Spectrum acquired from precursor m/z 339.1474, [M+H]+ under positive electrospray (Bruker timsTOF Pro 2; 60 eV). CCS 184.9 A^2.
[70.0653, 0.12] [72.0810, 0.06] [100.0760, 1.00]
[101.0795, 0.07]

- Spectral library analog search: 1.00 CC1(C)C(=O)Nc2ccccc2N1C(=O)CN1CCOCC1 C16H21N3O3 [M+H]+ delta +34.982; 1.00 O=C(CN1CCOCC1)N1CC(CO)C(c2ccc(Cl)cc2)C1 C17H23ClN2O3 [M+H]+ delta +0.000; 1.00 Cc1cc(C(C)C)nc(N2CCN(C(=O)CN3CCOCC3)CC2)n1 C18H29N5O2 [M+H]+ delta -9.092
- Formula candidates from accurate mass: C17H23ClN2O3 (+1.2 ppm), C13H24F2N4S2 (-2.7 ppm), C18H18N4O3 (+6.6 ppm); 52 CHNOPSFCl formulas within 10 ppm
- Molecular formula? C17H23ClN2O3
- What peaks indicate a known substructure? 100.0760 = methylene-morpholinium
- How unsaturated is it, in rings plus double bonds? 7
- Canonical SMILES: C(C(=O)Nc1cc(Cl)ccc1OCC1CCC1)N1CCOCC1
